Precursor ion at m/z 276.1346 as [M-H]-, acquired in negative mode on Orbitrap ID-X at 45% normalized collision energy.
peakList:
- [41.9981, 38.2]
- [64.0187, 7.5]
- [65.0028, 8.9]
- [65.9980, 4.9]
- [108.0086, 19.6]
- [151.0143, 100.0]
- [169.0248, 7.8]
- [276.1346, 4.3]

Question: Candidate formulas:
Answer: C9H20ClN7O (+0.3 ppm), C8H20N7O2P (+1.0 ppm), C9H19F4N3O2 (+1.9 ppm), C12H21F2N3S (-2.0 ppm), C14H19N3O3 (-2.8 ppm); 6 CHNOPSFCl formulas within 5 ppm
Question: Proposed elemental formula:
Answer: C14H19N3O3
Question: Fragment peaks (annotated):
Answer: 151.0143 C6H3N2O3-, 108.0086 C5H2NO2-, 41.9981 CNO-
Question: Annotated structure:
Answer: CC1(C)CC2CN(C(=O)Cc3cc(=O)[nH]c(=O)[nH]3)CC21
